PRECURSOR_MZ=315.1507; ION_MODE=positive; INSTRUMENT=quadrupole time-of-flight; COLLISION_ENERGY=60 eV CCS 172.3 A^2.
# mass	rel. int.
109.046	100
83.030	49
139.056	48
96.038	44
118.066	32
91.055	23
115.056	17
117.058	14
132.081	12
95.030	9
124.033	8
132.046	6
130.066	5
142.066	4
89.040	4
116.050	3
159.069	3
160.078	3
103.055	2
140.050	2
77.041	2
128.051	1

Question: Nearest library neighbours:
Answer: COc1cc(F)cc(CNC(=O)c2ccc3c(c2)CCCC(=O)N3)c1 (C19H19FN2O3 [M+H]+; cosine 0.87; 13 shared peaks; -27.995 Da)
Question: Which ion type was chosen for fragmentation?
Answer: [M+H]+
Question: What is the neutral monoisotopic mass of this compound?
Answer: 314.1431
Question: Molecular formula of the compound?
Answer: C18H19FN2O2
Question: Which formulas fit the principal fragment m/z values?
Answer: 139.056 C8H8FO+; 109.046 C7H6F+; 83.030 C5H4F+
Question: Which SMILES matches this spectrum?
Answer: COc1ccc(F)c(CNCC2CC(=O)Nc3ccccc32)c1
